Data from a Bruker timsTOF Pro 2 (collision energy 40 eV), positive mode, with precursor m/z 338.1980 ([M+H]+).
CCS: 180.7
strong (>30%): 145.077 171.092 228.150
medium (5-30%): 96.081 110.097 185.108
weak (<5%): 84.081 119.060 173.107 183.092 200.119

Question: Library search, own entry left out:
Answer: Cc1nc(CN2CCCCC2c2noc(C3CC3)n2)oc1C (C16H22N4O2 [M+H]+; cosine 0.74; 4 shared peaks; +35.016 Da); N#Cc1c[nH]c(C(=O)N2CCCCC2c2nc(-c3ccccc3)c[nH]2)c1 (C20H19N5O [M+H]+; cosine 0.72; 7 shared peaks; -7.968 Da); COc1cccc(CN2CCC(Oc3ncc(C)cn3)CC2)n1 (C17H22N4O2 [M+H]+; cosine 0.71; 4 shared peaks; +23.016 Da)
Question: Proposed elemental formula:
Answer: C19H23N5O
Question: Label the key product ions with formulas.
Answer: 228.150 C14H18N3+, 185.108 C12H13N2+, 171.092 C11H11N2+, 145.077 C9H9N2+, 119.060 C7H7N2+, 110.097 C7H12N+, 96.081 C6H10N+
Question: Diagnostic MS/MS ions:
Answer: 84.081 = tetrahydropyridinium (piperidine type)
Question: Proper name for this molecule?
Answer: 2-{1-[1-(3-cyclopropyl-1,2,4-oxadiazol-5-yl)ethyl]piperidin-3-yl}-1H-1,3-benzodiazole
Question: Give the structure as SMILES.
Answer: CC(c1nc(C2CC2)no1)N1CCCC(c2nc3ccccc3[nH]2)C1
